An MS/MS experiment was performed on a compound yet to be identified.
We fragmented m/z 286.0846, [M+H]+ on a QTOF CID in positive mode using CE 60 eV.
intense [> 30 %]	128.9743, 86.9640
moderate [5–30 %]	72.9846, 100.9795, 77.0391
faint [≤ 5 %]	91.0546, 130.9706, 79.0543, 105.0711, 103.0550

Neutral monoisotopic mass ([M+H]+): 286.0846 - 1.0073 = 285.0773 Da
Of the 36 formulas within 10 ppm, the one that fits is C13H16ClNO4 (+1.9 ppm, RDBE 6).
Fragment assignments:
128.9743 C5H2ClO2+, loss of C8H15NO2
100.9795 C4H2ClO+, loss of C9H15NO3
91.0546 C7H7+, loss of C6H10ClNO4
77.0391 C6H5+, loss of C7H12ClNO4
72.9846 C3H2Cl+, loss of C10H15NO4
Fragment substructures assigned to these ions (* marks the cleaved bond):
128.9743 *C(=O)c1ccoc1Cl
100.9795 *c1ccoc1Cl
Answer: C13H16ClNO4, O=C(NC1CC(O)C12CCOCC2)c1ccoc1Cl
